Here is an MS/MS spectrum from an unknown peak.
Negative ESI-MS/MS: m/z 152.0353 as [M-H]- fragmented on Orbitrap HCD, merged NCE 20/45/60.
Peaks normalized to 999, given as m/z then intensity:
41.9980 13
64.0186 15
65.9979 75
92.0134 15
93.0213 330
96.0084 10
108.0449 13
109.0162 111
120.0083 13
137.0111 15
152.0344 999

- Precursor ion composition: C7H6NO3-
- Candidate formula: C7H7NO3
- Structure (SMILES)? COC(=O)c1ccc(O)cn1
